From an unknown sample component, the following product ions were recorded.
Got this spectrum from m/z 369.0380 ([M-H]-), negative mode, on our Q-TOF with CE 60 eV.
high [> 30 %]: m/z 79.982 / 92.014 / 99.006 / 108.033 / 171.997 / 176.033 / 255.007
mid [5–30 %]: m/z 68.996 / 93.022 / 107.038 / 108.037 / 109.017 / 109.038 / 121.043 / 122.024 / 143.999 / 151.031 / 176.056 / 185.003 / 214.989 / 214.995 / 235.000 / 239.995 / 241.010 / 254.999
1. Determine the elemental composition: C12H13F3N2O6S
2. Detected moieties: carboxylic acid, sulfonamide, pyridine, morpholine, trifluoromethyl
3. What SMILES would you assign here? O=C(O)C1CN(S(=O)(=O)c2ccc(OCC(F)(F)F)nc2)CCO1
